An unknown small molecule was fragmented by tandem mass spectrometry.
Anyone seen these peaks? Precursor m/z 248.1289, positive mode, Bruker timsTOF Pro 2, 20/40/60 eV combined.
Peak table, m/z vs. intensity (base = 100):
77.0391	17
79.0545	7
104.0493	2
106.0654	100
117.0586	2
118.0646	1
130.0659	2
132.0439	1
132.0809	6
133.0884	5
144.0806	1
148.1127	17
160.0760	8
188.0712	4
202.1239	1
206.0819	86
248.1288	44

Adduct [M+H]+ -> M = 248.1289 - 1.0073 = 247.1216 Da
Of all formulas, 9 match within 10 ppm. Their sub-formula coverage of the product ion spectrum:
C14H17NO3 +3.2 ppm, 95%
C12H19F2NS +4.0 ppm, 87%
C7H14FN7O2 +9.4 ppm, 62%
Assigning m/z 160.0760 as C10H10NO+ works for C14H17NO3; the same peak has no subformula in C12H19F2NS.
Given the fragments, C14H17NO3 is the most plausible formula (+3.2 ppm; RDBE 7).
Annotated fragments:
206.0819 C11H12NO3+, loss of propene (C3H6)
160.0760 C10H10NO+, loss of C4H8O2
148.1127 C10H14N+, loss of C4H4O3
106.0654 C7H8N+, loss of C7H10O3
77.0391 C6H5+, loss of C8H13NO3; phenyl
The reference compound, CC(C)c1ccc(N2CC(C(=O)O)CC2=O)cc1, has the formula C14H17NO3.
